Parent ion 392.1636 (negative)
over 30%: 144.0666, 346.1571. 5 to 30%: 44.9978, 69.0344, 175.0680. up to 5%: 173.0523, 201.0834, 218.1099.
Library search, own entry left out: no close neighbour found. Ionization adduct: [M+HCOO]-. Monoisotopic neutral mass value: 347.1645. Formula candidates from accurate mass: C20H26ClNO2 (+0.5 ppm), C19H26NO3P (+1.1 ppm), C18H22FN3O3 (+2.5 ppm), C18H25N3O2S (-3.9 ppm), C12H24F3N3O5 (-4.1 ppm); 27 CHNOPSFCl formulas within 5 ppm. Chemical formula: C18H22FN3O3. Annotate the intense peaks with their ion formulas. 346.1571 C18H21FN3O3-; 218.1099 C12H13FN3-; 175.0680 C10H8FN2-; 144.0666 C6H10NO3-; 69.0344 C4H5O-. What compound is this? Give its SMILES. Cc1c(C(C)NC(=O)C2(O)CCOCC2)cnn1-c1ccc(F)cc1. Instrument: Orbitrap ID-X, MSn scans merged into one pseudo-MS2. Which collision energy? stepped or merged NCE 15/20/40/60.
